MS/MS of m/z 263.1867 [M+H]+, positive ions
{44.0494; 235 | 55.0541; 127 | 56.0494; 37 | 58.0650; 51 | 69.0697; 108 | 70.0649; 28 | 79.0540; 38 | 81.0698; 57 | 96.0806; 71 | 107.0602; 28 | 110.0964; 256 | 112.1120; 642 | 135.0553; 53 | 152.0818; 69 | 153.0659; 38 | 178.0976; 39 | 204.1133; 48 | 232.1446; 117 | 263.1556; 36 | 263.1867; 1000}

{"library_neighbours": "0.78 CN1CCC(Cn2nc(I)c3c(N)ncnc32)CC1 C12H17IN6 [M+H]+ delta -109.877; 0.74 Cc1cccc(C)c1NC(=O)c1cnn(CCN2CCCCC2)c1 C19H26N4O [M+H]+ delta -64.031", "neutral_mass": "262.1794", "candidate_formulas": "C14H22N4O (+0.2 ppm), C14H30S2 (+2.0 ppm), C11H23FN4O2 (-4.1 ppm)", "formula": "C14H22N4O", "fragments": "112.1120 C7H14N+, 110.0964 C7H12N+, 44.0494 C2H6N+", "smiles": "CC1CC(NC(=O)c2ccnc(CN)c2)CCN1C", "instrument": "Orbitrap ID-X, MSn scans merged into one pseudo-MS2", "collision_energy": "merged NCE 20/30/40/60"}
